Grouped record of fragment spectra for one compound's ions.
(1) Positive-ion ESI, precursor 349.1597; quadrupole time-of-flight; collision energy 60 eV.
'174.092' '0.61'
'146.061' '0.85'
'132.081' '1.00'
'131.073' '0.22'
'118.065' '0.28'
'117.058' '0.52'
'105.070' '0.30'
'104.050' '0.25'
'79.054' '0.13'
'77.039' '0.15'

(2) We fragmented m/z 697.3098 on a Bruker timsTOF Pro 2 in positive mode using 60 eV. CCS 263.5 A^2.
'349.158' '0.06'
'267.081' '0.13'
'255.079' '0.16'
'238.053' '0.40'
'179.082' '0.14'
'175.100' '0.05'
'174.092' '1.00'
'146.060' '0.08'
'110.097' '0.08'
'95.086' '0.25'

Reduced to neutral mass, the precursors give 348.1524 from 349.1597 as [M+H]+; 348.1513 from 697.3098 as [2M+H]+.
Question: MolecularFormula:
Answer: C18H24N2O3S
Question: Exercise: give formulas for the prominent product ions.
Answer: from the [M+H]+ precursor, 174.092 C11H12NO+; 146.061 C9H8NO+; 132.081 C9H10N+; 117.058 C8H7N+; 105.070 C8H9+
Question: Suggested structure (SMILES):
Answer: CC(=O)N1CCCc2ccc(S(=O)(=O)NCC3CC=CCC3)cc21
